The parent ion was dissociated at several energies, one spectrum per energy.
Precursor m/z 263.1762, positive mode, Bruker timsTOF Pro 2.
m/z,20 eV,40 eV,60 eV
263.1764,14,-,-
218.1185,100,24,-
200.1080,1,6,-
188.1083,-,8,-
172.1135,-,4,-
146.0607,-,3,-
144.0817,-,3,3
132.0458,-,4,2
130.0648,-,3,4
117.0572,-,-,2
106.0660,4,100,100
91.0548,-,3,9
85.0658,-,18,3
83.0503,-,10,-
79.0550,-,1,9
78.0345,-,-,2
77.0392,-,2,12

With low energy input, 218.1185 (C13H16NO2+) is the prominent product ion; with high energy input, 106.0660 (C7H8N+) is.
{"adduct": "[M+H]+", "fragments": "218.1185 C13H16NO2+, 106.0660 C7H8N+, 85.0658 C5H9O+, 77.0392 C6H5+", "formula": "C15H22N2O2", "smiles": "CCNCc1ccccc1NC(=O)C1CCOCC1", "name": "N-{2-[(ethylamino)methyl]phenyl}oxane-4-carboxamide"}
